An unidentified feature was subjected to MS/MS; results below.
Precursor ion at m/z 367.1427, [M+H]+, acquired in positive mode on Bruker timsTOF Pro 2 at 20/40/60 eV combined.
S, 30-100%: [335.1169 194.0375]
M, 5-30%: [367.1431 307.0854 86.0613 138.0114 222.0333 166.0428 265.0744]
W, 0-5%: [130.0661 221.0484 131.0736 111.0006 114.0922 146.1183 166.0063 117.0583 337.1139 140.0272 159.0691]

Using [M+H]+, the arithmetic 367.1427 - 1.0073 gives 366.1354 Da for M.
Considering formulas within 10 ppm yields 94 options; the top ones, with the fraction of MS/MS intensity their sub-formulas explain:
C19H18F4N2O -0.3 ppm, 96%
C17H15FN8O +0.4 ppm, 96%
C18H23ClN2O4 +2.2 ppm, 99%
C17H23N2O5P +2.6 ppm, 99%
C18H23ClN2O4 or C17H23N2O5P? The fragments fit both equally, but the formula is C18H23ClN2O4 (+2.2 ppm, RDBE 8).
MS2 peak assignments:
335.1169 C17H20ClN2O3+, loss of methanol (CH4O)
307.0854 C15H16ClN2O3+, loss of C3H8O
265.0744 C13H14ClN2O2+, loss of C5H10O2
194.0375 C10H9ClNO+, loss of C8H15NO3
166.0428 C9H9ClN+, loss of C9H15NO4
138.0114 C7H5ClN+, loss of C11H19NO4
86.0613 C4H8NO+, loss of C14H16ClNO3
Likely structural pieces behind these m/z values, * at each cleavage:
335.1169 *CCC1COCCN1C(=O)C1CCN(c2ccc(Cl)cc2)C1=O
307.0854 *C1COCCN1C(=O)C1CCN(c2ccc(Cl)cc2)C1=O
265.0744 *CCN(*)C(=O)C1CCN(c2ccc(Cl)cc2)C1=O
194.0375 *C1CCN(c2ccc(Cl)cc2)C1=O
ID: COCCC1COCCN1C(=O)C1CCN(c2ccc(Cl)cc2)C1=O  FORMULA: C18H23ClN2O4
